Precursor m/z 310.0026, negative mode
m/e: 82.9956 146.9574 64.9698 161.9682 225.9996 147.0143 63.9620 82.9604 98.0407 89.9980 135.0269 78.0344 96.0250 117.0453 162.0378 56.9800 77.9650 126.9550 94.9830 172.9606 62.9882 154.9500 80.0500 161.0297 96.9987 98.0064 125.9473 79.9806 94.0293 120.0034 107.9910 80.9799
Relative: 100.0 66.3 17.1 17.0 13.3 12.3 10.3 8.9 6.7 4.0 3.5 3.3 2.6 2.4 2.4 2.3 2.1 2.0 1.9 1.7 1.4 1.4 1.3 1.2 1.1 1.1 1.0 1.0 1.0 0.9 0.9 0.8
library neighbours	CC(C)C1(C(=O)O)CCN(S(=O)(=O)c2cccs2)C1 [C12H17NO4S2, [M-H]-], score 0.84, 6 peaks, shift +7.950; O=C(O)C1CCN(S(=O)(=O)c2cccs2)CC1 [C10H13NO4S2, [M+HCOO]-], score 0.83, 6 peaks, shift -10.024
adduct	[M-H]-
candidate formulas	C10H11F2NO4S2 (+0.4 ppm), C13H8ClF2N3S (+1.0 ppm), C11H4F3N5OS (+3.3 ppm); 38 CHNOPSFCl formulas within 5 ppm
formula	C10H11F2NO4S2
fragments	225.9996 C6H6F2NO4S-, 82.9956 C4H3S-, 64.9698 HO2S-
smiles	O=C(O)C1CN(S(=O)(=O)c2ccsc2)CCC1(F)F
instrument	Orbitrap ID-X
collision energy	NCE 60%
